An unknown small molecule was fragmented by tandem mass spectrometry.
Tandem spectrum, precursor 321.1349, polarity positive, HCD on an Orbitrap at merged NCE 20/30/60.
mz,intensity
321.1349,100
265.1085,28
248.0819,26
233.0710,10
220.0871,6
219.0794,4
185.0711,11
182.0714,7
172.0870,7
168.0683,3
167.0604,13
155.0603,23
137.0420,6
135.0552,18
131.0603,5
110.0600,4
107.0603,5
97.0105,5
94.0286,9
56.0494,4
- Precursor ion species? [M+H]+
- Neutral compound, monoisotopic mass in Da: 320.1273
- Which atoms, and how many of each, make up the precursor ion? C18H17N4O2+
- Propose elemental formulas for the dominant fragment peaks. 265.1085 C15H13N4O+; 248.0819 C15H10N3O+; 233.0710 C15H9N2O+; 172.0870 C10H10N3+; 167.0604 C11H7N2+; 155.0603 C10H7N2+; 135.0552 C7H7N2O+; 94.0286 C5H4NO+
- Annotation, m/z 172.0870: C10H10N3+
- Proposed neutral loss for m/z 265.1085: C3H4O
- Top-ranked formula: C18H16N4O2
- Total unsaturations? 13
- Which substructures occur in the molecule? amide, benzene ring, furan
- Structure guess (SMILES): CCC(=O)N1N=C(c2ccco2)CC1c1ccc2nccnc2c1
